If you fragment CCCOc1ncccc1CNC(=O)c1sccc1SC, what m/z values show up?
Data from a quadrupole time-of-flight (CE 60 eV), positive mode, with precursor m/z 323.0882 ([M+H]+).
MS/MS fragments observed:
mass	Relative intensity	Annotation
141.955	100	C5H2OS2+
156.978	91	C6H5OS2+
108.045	73	C6H6NO+
80.050	68	C5H6N+
85.011	66	C4H5S+
128.983	58	C5H5S2+
113.960	20	C4H2S2+
78.034	13	C5H4N+
123.998	6	C6H4OS+
97.011	5
96.003	5
